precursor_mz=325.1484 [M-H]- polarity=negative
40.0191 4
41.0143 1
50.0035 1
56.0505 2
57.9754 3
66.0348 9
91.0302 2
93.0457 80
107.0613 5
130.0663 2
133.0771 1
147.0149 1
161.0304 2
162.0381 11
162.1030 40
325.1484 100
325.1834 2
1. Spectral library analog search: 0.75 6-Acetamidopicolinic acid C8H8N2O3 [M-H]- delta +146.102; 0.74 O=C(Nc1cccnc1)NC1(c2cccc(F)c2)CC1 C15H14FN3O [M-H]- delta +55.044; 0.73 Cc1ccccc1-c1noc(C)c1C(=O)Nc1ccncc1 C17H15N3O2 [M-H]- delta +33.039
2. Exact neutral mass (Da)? 326.1565
3. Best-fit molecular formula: C18H22N4S
4. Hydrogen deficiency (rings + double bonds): 10
5. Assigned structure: c1(C)ccc(NC(=S)N2CCN(c3ccccn3)CC2)c(C)c1
6. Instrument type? Orbitrap ID-X, MSn scans merged into one pseudo-MS2
7. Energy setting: stepped or merged NCE 20/40/45/60
